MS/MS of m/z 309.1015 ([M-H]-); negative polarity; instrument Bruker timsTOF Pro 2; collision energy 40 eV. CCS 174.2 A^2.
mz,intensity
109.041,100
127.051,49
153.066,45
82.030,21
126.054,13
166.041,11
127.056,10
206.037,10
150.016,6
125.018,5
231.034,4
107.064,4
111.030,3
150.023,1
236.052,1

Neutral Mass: 310.1084
Precursor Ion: C15H18ClN2O3-
Fragments: 153.066 C7H9N2O2-, 127.051 C5H7N2O2-, 109.041 C5H5N2O-
Formula: C15H19ClN2O3
Rdbe: 7
Groups: amide; lactam; methoxy; benzene ring; aryl chloride
Name: N-[1-(4-chlorophenyl)-1-methoxypropan-2-yl]-5-oxopyrrolidine-2-carboxamide
Smiles: COC(c1ccc(Cl)cc1)C(C)NC(=O)C1CCC(=O)N1
